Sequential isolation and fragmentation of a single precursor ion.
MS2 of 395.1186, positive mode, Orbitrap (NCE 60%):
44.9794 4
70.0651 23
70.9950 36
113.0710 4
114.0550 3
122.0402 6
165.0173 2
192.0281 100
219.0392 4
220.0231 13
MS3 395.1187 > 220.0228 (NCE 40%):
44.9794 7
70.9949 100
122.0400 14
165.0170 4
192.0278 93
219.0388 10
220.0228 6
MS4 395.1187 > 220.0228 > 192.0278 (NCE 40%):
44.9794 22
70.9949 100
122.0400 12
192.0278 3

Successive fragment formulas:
C17H20FN4O4S+ -(C6H13N3O3)-> C11H7FNOS+ -(CO)-> C10H7FNS+
Q: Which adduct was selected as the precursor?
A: [M+H]+
Q: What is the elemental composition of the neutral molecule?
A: C17H19FN4O4S
Q: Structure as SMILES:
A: NC(=O)NCCCC(NC(=O)Cc1csc(-c2ccccc2F)n1)C(=O)O
